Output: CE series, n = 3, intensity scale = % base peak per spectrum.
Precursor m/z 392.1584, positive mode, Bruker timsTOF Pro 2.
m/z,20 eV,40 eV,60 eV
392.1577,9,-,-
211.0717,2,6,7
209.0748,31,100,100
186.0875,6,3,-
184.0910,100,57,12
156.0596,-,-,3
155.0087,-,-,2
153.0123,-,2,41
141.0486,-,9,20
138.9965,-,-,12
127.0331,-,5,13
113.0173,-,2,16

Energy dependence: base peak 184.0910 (C8H14N3S+) at low CE -> 209.0748 (C10H13N2OS+) at high CE.
Selected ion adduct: [M+H]+. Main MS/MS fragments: 209.0748 C10H13N2OS+; 184.0910 C8H14N3S+; 153.0123 C6H5N2OS+; 141.0486 C6H9N2S+; 138.9965 C5H3N2OS+; 127.0331 C5H7N2S+; 113.0173 C4H5N2S+. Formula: C18H25N5OS2. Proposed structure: CCC1CCc2nc(NC(=O)N3CCCN(c4nccs4)CC3)sc2C1.
